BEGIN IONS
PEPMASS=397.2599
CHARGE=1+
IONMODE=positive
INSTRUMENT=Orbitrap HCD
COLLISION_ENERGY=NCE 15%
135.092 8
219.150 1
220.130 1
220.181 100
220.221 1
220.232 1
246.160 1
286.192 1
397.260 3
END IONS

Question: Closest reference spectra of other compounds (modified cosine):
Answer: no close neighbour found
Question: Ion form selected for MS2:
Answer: [M+H]+
Question: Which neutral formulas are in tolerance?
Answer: C23H32N4O2 (+0.2 ppm), C17H38Cl2N6 (-2.2 ppm), C18H33ClN8 (+2.4 ppm), C20H33FN4O3 (-2.6 ppm), C13H33FN10OS (-4.4 ppm); 22 CHNOPSFCl formulas within 5 ppm
Question: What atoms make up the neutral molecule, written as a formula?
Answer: C23H32N4O2
Question: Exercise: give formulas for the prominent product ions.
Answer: 220.181 C13H22N3+; 135.092 C8H11N2+
Question: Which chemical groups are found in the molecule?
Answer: methoxy; urea; benzene ring; pyrazole
Question: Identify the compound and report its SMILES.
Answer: COc1ccc(CCNC(=O)N(Cc2cc(C3CC3)n(C)n2)C2CCCC2)cc1
